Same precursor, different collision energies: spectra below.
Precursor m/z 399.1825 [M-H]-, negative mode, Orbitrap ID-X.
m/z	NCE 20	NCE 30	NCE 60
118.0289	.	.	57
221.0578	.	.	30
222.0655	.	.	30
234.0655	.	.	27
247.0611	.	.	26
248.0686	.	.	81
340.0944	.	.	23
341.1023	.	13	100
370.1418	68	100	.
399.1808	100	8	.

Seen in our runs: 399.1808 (C24H23N4O2-) tops the low-energy scan, 341.1023 (C20H13N4O2-) tops the high-energy scan.
Formula: C24H24N4O2
Smiles: CCOc1ccc(Nc2nc3ccccc3nc2Nc2ccc(OCC)cc2)cc1
